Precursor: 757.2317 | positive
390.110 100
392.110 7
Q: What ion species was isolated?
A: [2M+Na]+
Q: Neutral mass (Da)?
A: 367.1202
Q: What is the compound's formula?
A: C16H21N3O5S
Q: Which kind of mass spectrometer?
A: Bruker timsTOF Pro 2
Q: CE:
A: stepped 20/40/60 eV
Q: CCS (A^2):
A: 259.8
